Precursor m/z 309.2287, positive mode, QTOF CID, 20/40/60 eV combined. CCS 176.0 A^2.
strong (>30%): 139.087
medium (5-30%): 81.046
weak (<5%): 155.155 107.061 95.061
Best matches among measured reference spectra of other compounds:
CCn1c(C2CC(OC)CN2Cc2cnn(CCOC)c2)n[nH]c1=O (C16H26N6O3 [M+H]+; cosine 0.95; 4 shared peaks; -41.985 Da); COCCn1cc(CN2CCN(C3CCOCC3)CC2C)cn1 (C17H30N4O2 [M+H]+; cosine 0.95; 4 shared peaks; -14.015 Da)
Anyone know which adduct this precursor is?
[M+H]+
Formula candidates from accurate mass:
C16H28N4O2 (+0.6 ppm), C9H28N10S (-1.6 ppm), C14H27F3N4 (+8.6 ppm), C12H24N10 (+9.4 ppm); 11 CHNOPSFCl formulas within 10 ppm
MolecularFormula:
C16H28N4O2
Structure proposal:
COCCn1cc(CN2CCCNC(=O)C2CC(C)C)cn1
Substance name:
4-{[1-(2-methoxyethyl)-1H-pyrazol-4-yl]methyl}-3-(2-methylpropyl)-1,4-diazepan-2-one
